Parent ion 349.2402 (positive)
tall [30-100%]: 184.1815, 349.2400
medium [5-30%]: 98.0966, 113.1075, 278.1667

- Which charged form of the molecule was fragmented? [M+H]+
- Monoisotopic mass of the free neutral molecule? 348.2325
- Write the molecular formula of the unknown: C19H29FN4O
- What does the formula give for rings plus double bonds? 7
- Best-matching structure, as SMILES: c1cc(CCNC(=O)N2CCN(CCN3CCCC3)CC2)ccc1F
- MS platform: Bruker timsTOF Pro 2
- CE: 20 eV
- CCS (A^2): 176.8
